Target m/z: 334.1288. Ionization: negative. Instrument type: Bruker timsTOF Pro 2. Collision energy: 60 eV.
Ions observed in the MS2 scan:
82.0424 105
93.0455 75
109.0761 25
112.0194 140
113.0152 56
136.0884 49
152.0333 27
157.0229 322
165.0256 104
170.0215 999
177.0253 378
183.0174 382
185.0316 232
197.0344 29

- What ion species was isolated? [M-H]-
- Which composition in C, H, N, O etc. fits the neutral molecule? C16H16F3N5
- Molecular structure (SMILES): N#Cc1cc(C(F)(F)F)ccc1NCc1nnc2n1CCCCC2
